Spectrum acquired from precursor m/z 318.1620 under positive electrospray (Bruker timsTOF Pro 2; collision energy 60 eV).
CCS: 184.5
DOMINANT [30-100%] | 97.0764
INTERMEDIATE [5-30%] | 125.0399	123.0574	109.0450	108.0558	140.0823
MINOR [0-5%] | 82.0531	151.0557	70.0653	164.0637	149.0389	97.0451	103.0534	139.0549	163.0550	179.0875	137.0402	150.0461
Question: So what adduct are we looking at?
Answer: [M+H]+
Question: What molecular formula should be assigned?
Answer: C17H20FN3O2
Question: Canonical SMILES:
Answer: Cc1cc(C(=O)NC2CC(C)(C)Oc3cc(F)ccc32)n(C)n1
